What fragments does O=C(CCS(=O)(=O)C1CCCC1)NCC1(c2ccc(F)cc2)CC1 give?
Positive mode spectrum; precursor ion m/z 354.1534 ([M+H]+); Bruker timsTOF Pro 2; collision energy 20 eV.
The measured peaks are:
102.985=10 [C3H3O2S+]|120.996=100 [C3H5O3S+]|149.077=57 [C10H10F+]|166.104=42 [C10H13FN+]|189.059=56 [C8H13O3S+]|206.085=33 [C8H16NO3S+]|220.114=60 [C13H15FNO+]|354.154=40 [C18H25FNO3S+]
CCS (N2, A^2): 183.7
